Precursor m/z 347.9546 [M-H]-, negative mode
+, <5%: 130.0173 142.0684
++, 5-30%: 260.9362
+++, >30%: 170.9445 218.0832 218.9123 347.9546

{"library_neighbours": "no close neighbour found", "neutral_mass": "348.9620", "formula": "C11H12BrNO5S", "fragments": "218.9123 C6H4BrO2S-", "rdbe": "6", "smiles": "O=S(=O)(c1cccc(Br)c1)N1CCOCC1C(=O)O", "instrument": "Bruker timsTOF Pro 2", "collision_energy": "20 eV", "ccs": "186.0"}
